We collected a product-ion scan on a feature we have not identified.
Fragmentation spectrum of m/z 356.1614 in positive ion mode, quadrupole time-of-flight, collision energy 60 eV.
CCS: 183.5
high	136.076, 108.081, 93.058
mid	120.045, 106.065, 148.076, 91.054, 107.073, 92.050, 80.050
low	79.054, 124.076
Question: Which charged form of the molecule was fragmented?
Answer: [M+H]+
Question: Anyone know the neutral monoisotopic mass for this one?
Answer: 355.1532
Question: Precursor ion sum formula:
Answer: C19H22N3O4+
Question: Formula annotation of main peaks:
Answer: 136.076 C8H10NO+; 108.081 C7H10N+; 93.058 C6H7N+
Question: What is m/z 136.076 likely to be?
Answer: C8H10NO+
Question: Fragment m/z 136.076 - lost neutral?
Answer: C11H12N2O3
Question: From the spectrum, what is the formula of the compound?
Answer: C19H21N3O4
Question: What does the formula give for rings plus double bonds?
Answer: 11
Question: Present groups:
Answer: amide, lactam, benzene ring, pyridine
Question: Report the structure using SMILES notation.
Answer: Cc1cc(C)c(CNC(=O)CN2C(=O)C(C)Oc3ccccc32)c(=O)[nH]1
